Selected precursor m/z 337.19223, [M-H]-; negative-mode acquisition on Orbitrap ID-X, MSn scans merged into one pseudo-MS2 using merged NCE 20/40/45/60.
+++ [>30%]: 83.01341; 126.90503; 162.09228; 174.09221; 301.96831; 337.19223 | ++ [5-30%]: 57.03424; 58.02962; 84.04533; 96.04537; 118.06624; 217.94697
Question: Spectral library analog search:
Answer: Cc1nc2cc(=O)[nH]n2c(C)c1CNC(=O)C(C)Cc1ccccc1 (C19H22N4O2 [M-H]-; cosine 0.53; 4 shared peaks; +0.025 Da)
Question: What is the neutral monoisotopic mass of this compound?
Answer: 338.1994
Question: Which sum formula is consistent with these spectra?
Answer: C21H26N2O2
Question: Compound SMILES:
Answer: N(C(=O)CCCC(=O)NC(C)c1ccccc1)C(C)c1ccccc1
